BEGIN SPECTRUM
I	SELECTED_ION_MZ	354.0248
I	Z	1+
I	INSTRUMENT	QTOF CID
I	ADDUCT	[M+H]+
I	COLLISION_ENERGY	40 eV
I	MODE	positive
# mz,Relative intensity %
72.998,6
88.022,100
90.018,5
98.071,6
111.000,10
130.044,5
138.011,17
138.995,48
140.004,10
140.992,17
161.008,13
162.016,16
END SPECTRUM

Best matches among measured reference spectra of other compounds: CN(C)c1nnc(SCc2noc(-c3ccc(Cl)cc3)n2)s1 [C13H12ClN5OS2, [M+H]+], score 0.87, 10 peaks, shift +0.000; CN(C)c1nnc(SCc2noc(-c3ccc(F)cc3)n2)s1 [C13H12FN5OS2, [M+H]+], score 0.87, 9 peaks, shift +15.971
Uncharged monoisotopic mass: 353.0172
Neutral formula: C13H12ClN5OS2
Any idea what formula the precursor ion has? C13H13ClN5OS2+
Putative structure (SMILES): o1nc(CSc2nnc(N(C)C)s2)nc1-c1ccccc1Cl
